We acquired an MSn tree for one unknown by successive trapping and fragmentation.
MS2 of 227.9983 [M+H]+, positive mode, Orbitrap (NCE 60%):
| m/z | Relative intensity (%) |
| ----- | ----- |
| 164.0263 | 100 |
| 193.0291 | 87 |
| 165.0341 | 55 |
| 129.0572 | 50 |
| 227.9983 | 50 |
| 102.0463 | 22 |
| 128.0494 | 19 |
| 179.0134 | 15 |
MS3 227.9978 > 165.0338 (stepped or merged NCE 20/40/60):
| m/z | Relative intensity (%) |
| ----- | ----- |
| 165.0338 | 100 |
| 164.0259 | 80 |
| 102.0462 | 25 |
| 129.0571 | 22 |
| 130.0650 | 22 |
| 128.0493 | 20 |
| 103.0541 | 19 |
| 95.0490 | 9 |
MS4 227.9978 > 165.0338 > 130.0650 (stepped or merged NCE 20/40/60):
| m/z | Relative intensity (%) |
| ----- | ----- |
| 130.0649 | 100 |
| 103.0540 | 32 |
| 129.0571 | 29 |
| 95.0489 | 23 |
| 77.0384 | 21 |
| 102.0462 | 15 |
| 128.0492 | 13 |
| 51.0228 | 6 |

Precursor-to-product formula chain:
C10H8Cl2NO+ -(CClO)-> C9H8ClN+ -(Cl)-> C9H8N+
FORMULA	C10H7Cl2NO
CLASS	Organoheterocyclic compounds > Quinolines and derivatives > Haloquinolines
NAME	Chlorquinaldol
SMILES	Cc1ccc2c(Cl)cc(Cl)c(O)c2n1
